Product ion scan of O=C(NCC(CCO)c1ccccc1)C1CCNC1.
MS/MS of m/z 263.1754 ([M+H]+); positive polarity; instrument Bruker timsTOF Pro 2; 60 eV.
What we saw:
68.050,3% "C4H6N+"|69.035,3% "C4H5O+"|70.066,7% "C4H8N+"|77.039,2% "C6H5+"|91.055,100% "C7H7+"|103.055,4% "C8H7+"|105.070,3% "C8H9+"|115.055,13% "C9H7+"|116.063,19% "C9H8+"|127.055,3% "C10H7+"|128.063,6% "C10H8+"|129.070,8% "C10H9+"|131.086,15% "C10H11+"
Collision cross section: 167.7
